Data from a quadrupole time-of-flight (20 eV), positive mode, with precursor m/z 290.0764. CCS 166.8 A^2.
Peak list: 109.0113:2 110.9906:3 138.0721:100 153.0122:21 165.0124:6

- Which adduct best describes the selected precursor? [M+H]+
- Neutral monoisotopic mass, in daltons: 289.0685
- Which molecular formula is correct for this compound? C14H12FN3OS
- Determine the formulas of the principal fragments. 165.0124 C7H5N2OS+, 153.0122 C6H5N2OS+, 138.0721 C8H9FN+
- Structure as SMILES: Cc1cccc(F)c1NCc1nnc(-c2cccs2)o1
